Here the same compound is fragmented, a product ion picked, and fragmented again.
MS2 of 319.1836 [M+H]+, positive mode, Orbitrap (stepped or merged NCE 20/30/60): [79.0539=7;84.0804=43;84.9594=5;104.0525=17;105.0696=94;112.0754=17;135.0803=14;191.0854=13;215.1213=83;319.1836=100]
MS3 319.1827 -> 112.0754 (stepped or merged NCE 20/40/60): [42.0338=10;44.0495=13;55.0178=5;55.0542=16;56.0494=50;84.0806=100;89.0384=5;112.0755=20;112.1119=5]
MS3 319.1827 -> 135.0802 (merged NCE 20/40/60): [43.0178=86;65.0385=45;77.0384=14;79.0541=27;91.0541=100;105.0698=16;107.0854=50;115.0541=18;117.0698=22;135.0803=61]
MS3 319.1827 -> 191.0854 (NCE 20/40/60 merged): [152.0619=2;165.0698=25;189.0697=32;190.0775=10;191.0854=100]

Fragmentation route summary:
C18H27N2OS+ -(C12H17NS)-> C6H10NO+
C18H27N2OS+ -(C9H16N2S)-> C9H11O+
formula	C18H26N2OS
smiles	CC(c1ccccc1)N1CCCC(C(=O)N2CCSCC2)C1
